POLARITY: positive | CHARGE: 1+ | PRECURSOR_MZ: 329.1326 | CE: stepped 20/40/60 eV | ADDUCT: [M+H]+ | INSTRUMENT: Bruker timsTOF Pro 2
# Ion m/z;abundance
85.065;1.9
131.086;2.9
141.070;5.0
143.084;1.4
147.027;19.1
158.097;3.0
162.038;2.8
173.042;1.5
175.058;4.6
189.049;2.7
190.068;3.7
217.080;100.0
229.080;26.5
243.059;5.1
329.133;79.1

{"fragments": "243.059 C13H11N2OS+, 229.080 C13H13N2S+, 217.080 C12H13N2S+", "formula": "C18H20N2O2S", "smiles": "O=C(Nc1nc(-c2ccc3c(c2)CCC3)cs1)C1CCCOC1"}
